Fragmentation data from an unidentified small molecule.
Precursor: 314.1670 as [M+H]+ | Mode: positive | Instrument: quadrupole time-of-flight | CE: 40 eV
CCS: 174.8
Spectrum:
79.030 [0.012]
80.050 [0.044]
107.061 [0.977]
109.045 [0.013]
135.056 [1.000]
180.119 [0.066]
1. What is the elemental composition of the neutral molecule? C18H20FN3O
2. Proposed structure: O=C(CCc1ccncn1)N1CCC(Cc2ccc(F)cc2)C1
